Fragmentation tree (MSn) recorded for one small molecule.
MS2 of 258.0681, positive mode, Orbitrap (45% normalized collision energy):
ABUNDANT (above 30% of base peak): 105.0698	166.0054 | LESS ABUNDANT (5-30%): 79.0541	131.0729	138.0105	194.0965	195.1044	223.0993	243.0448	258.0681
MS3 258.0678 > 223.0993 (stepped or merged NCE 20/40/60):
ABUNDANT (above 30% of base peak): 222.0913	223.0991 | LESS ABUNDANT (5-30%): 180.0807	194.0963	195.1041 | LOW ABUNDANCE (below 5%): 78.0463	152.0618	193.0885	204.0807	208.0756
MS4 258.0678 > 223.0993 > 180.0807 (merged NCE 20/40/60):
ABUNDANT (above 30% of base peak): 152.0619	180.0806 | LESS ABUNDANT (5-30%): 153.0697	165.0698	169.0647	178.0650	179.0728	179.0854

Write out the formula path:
C15H13ClNO+ -(Cl)-> C15H13NO+ -(C2H3O)-> C13H10N+
- Which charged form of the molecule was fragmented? [M+H]+
- What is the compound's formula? C15H12ClNO
- Putative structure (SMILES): Cc1ccc(C2=Nc3ccc(Cl)cc3OC2)cc1
